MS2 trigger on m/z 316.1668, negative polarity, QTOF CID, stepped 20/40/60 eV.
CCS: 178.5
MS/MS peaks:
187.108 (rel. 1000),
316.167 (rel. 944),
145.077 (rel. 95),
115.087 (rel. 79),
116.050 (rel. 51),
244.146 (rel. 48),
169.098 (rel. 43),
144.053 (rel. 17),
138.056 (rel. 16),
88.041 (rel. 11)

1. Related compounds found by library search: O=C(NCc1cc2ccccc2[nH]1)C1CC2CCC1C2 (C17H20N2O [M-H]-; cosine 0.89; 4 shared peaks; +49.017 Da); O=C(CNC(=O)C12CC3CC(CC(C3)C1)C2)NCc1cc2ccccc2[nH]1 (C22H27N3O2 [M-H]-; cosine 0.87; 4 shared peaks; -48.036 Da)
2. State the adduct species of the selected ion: [M-H]-
3. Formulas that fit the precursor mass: C17H23N3O3 (+0.4 ppm), C12H23F4N3O2 (+4.5 ppm), C15H28NO4P (-4.8 ppm), C16H28ClNO3 (-5.3 ppm); 22 CHNOPSFCl formulas within 10 ppm
4. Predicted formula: C17H23N3O3
5. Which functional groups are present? amide, methoxy, benzene ring, indole
6. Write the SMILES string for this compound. COCC(=O)NC(C(=O)NCc1cc2ccccc2[nH]1)C(C)C
